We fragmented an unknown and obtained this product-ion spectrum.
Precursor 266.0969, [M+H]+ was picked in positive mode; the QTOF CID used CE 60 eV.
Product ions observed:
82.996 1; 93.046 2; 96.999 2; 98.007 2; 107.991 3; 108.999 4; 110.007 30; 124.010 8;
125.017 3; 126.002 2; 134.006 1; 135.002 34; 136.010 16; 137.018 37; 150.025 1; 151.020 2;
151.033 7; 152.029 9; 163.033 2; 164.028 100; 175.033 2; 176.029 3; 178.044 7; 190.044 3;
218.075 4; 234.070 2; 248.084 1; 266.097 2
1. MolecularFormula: C12H15N3O2S
2. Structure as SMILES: OCC1CN(c2ncnc3sccc23)CCC1O
